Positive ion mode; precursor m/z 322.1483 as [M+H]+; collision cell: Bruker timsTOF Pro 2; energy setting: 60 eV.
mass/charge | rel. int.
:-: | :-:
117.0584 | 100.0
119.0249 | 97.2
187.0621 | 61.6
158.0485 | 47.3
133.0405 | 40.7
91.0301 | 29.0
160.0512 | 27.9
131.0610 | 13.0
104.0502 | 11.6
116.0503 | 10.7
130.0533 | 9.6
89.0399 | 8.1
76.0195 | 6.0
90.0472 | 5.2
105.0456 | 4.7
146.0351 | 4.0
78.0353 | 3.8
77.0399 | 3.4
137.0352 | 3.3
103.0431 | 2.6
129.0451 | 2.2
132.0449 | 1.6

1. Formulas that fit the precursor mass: C15H17F2N5O (+2.8 ppm), C17H23NO3S (+3.6 ppm), C13H23NO8 (-4.2 ppm), C12H21F2N5OS (-7.7 ppm), C14H25ClFN3S (-9.8 ppm); 30 CHNOPSFCl formulas within 10 ppm
2. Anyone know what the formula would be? C15H17F2N5O
3. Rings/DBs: 9
4. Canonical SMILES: CC1CN(C(=O)Nc2ccc(-n3cccn3)nc2)CCC1(F)F
